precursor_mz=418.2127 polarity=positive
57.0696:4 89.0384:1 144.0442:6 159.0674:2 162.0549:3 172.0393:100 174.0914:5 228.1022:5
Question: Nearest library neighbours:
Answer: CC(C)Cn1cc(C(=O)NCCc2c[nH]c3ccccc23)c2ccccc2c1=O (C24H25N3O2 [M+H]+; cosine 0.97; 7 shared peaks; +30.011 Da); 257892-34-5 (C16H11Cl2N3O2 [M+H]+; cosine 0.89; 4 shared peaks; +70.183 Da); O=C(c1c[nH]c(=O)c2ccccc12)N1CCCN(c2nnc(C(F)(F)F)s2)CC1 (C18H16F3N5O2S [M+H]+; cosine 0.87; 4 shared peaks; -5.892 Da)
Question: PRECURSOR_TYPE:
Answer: [M+H]+
Question: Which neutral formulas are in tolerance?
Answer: C25H27N3O3 (+0.4 ppm), C18H27N9OS (-1.2 ppm), C18H37Cl2NO5 (+1.3 ppm), C17H37ClNO6P (+1.7 ppm), C15H33F2N5O2S2 (+2.5 ppm); 50 CHNOPSFCl formulas within 5 ppm
Question: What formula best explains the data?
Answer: C25H27N3O3
Question: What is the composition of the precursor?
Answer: C25H28N3O3+
Question: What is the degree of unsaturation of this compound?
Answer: 14
Question: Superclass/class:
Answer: Isoquinolones and derivatives
Question: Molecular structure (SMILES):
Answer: COc1ccc2[nH]cc(CCNC(=O)c3cn(CC(C)C)c(=O)c4ccccc34)c2c1
Question: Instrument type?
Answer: Orbitrap ID-X
Question: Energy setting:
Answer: 60% (normalized)
